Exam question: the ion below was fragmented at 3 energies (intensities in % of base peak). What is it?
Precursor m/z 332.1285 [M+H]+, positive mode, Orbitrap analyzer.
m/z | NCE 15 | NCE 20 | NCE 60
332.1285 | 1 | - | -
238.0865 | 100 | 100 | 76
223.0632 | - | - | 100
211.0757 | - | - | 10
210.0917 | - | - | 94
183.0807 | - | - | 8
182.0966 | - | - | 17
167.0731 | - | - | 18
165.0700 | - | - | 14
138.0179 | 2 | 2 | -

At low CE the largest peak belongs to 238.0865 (C15H12NO2+); by high CE, 223.0632 (C14H9NO2+) is largest.
Question: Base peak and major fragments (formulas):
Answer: 238.0865 C15H12NO2+; 223.0632 C14H9NO2+; 210.0917 C14H12NO+; 182.0966 C13H12N+; 165.0700 C13H9+
Question: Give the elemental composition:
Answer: C21H17NO3
Question: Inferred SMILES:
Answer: Cc1cccc2c1NC(=O)C2(c1ccc(O)cc1)c1ccc(O)cc1
Question: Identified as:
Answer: BHPI
